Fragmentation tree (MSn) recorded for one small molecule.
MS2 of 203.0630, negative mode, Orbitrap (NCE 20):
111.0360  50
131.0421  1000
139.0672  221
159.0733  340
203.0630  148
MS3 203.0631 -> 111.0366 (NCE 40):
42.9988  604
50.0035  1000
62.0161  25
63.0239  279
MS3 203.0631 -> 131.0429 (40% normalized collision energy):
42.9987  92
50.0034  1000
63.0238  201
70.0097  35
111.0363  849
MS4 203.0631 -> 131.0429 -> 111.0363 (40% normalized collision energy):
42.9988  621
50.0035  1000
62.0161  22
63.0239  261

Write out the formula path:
C8H9F2N2O2- -(C3H5FO2)-> C5H4FN2-
C8H9F2N2O2- -(C3H4O2)-> C5H5F2N2- -(FH)-> C5H4FN2-
{"adduct": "[M-H]-", "formula": "C8H10F2N2O2", "smiles": "Cc1cc(C(F)F)nn1C(C)C(=O)O"}
